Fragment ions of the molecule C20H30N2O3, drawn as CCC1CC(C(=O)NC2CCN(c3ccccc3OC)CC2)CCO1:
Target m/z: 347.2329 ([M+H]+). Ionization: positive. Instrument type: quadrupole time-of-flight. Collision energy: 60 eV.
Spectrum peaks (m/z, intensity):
120.0455 (90, C7H6NO+), 121.0537 (100, C7H7NO+), 130.0660 (19, C9H8N+), 134.0610 (52, C8H8NO+), 136.0770 (84, C8H10NO+), 162.0929 (38, C10H12NO+), 174.0927 (58, C11H12NO+), 190.1236 (29, C12H16NO+)
Ion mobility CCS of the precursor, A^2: 186.4
